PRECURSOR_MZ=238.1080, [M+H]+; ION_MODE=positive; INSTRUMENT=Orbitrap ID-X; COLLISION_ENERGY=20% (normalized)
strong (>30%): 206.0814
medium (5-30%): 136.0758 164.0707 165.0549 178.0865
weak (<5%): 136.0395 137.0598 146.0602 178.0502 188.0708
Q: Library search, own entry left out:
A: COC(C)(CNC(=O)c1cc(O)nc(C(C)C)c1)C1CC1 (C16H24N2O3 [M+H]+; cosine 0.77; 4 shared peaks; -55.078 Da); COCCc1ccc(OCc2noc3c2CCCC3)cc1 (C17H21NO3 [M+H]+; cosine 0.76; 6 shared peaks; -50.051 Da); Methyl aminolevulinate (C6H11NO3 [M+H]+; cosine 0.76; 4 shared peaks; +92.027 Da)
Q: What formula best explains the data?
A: C12H15NO4
Q: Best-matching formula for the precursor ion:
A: C12H16NO4+
Q: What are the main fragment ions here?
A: 206.0814 C11H12NO3+, 178.0865 C10H12NO2+, 165.0549 C9H9O3+, 164.0707 C9H10NO2+, 136.0758 C8H10NO+
Q: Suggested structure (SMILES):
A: CCOc1cc(NC(C)=O)ccc1C(=O)OC
Q: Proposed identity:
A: Ethopabate
